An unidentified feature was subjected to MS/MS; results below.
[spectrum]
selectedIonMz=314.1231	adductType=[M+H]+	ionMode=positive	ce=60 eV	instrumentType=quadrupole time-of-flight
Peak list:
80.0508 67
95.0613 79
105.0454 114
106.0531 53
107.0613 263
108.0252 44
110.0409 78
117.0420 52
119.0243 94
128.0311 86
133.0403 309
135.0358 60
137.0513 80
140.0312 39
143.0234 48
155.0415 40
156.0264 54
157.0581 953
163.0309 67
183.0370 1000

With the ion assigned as [M+H]+, the free molecule has mass 314.1231 - 1.0073 = 313.1158.
Formula: C13H14F3N5O, +2.5 ppm, RDBE 8 (one of 36 candidates at 10 ppm).
Key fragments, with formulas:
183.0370 C8H5F2N2O+, loss of C5H10FN3
163.0309 C8H4FN2O+, loss of C5H11F2N3
137.0513 C7H6FN2+, loss of C6H9F2N3O
135.0358 C7H4FN2+, loss of C6H11F2N3O
133.0403 C7H5N2O+, loss of C6H10F3N3
128.0311 C6H4F2N+, loss of C7H11FN4O
119.0243 C6H3N2O+, loss of C7H12F3N3
Answer: C13H14F3N5O, Cc1cc(NC(=O)NCCc2cn[nH]c2)cnc1C(F)(F)F
